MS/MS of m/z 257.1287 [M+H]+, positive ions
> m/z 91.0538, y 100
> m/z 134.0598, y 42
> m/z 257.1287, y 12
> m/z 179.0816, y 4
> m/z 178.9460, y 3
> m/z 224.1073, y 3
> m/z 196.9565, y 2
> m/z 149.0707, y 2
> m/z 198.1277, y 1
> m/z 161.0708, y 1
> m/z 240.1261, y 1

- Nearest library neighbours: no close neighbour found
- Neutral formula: C15H16N2O2
- Which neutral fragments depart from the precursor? C6H6 (benzene) to 179.0816
- Class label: Benzenoids > Benzene and substituted derivatives > Phenylmethylamines
- Assigned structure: Cc1ccc(C(=O)NO)cc1NCc1ccccc1
- Compound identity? TH34
- Which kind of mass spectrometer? Orbitrap ID-X
- Which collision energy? NCE 15%
